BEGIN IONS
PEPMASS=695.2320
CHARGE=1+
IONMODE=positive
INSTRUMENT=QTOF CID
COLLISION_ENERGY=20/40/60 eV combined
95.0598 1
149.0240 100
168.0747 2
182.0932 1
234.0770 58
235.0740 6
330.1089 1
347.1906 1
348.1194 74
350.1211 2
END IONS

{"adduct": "[2M+H]+", "formula": "C16H17N3O6", "precursor_ion": "C32H35N6O12+", "smiles": "COCc1nc(C2COCCN2C(=O)c2cccc(C(=O)O)c2)no1", "name": "3-{3-[5-(methoxymethyl)-1,2,4-oxadiazol-3-yl]morpholine-4-carbonyl}benzoic acid"}
